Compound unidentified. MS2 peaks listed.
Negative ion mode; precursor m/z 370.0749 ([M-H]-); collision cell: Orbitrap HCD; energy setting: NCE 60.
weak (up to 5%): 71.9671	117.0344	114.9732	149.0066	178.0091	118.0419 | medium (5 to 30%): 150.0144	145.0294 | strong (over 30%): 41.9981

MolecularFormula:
C19H17NO5S
Structure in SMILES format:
COc1cccc(C(=O)COc2ccc(CC3SC(=O)NC3=O)cc2)c1
